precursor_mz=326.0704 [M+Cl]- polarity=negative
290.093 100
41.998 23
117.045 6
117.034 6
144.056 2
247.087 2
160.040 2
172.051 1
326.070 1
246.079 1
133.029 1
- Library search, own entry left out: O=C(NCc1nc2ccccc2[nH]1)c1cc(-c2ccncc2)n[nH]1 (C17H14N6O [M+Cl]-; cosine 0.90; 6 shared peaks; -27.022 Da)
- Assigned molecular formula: C17H13N3O2
- Major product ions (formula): 290.093 C17H12N3O2-; 117.045 C7H5N2-; 117.034 C8H5O-; 41.998 CNO-
- Diagnostic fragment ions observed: 41.998 = cyanate
- Write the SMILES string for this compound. O=C(NCc1nc2ccccc2[nH]1)c1coc2ccccc12
- Which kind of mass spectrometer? Orbitrap ID-X
- Energy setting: stepped or merged NCE 15/20/60
